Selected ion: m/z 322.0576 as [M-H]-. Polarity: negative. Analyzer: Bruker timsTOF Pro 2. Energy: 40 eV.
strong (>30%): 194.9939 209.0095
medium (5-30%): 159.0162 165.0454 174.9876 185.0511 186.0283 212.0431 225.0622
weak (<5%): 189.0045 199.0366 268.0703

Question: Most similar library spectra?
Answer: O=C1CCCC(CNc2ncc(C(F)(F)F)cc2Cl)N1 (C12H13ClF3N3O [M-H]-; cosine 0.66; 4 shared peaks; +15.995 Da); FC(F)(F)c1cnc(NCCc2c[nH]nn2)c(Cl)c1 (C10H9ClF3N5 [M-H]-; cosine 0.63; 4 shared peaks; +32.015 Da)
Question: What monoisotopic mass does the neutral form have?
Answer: 323.0648
Question: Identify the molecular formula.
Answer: C12H13ClF3N3O2
Question: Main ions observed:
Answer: 268.0703 C12H9F3N3O-, 212.0431 C9H5F3N3-, 209.0095 C7H5ClF3N2-, 194.9939 C6H3ClF3N2-, 174.9876 C6H2ClF2N2-, 159.0162 C6H2F3N2-
Question: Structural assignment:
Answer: NC(=O)C1(O)CCCN(c2ncc(C(F)(F)F)cc2Cl)C1
